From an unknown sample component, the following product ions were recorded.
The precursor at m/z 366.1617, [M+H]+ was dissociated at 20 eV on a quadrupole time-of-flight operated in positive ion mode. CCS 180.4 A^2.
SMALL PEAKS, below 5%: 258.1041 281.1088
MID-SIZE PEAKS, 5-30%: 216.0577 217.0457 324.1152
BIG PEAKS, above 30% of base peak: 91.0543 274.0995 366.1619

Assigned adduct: [M+H]+. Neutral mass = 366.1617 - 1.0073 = 365.1544 Da.
Mass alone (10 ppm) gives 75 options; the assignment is C21H20FN3O2, error +1.3 ppm, RDBE 13.
Going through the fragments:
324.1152 C18H15FN3O2+, loss of propene (C3H6)
274.0995 C14H13FN3O2+, loss of toluene (C7H8)
216.0577 C11H7FN3O+, loss of C10H14O
91.0543 C7H7+, loss of C14H14FN3O2; benzyl/tropylium
Cleavage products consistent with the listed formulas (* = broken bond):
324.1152 *N(Cc1ccccc1)C(=O)c1nn(-c2ccc(F)cc2)ccc1=O
274.0995 *N(C(=O)c1nn(-c2ccc(F)cc2)ccc1=O)C(C)C
91.0543 *Cc1ccccc1
Structure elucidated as CC(C)N(Cc1ccccc1)C(=O)c1nn(-c2ccc(F)cc2)ccc1=O; its formula is C21H20FN3O2.
